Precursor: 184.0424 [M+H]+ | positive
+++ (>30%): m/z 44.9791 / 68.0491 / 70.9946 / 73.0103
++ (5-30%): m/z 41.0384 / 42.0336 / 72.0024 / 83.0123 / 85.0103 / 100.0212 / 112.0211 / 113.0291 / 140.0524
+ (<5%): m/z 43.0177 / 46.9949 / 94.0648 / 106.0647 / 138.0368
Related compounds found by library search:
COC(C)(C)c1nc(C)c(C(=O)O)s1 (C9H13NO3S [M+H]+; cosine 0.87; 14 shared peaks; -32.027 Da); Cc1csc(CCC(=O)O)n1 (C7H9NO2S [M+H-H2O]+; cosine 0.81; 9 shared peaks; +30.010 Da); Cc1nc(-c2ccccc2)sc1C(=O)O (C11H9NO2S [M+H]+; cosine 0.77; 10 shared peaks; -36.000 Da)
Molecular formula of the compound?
C8H9NO2S
Note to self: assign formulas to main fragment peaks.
140.0524 C7H10NS+; 112.0211 C5H6NS+; 100.0212 C4H6NS+
Detected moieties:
carboxylic acid; thiazole
Enter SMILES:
Cc1nc(C2CC2)sc1C(=O)O
Which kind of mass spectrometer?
Orbitrap ID-X
Which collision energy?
NCE 60%
